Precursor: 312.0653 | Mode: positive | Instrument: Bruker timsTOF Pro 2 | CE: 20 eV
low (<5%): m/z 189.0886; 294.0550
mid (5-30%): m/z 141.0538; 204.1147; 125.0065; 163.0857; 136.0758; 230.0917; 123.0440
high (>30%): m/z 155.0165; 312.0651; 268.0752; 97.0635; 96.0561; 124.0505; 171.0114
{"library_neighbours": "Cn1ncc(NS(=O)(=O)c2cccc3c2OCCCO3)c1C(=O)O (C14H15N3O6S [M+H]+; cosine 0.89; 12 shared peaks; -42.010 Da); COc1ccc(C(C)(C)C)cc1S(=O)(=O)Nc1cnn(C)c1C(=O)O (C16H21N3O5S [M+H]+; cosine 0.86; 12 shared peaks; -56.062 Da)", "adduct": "[M+H]+", "neutral_mass": "311.0576", "candidate_formulas": "C8H9F4N7S (+1.3 ppm), C12H13N3O5S (+1.4 ppm), C10H15F2N3O2S2 (+2.1 ppm); 68 CHNOPSFCl formulas within 10 ppm", "formula": "C12H13N3O5S", "precursor_ion": "C12H14N3O5S+", "fragments": "294.0550 C12H12N3O4S+, 268.0752 C11H14N3O3S+, 171.0114 C7H7O3S+, 155.0165 C7H7O2S+, 125.0065 C6H5OS+, 124.0505 C5H6N3O+, 96.0561 C4H6N3+", "smiles": "COc1ccccc1S(=O)(=O)Nc1cnn(C)c1C(=O)O"}
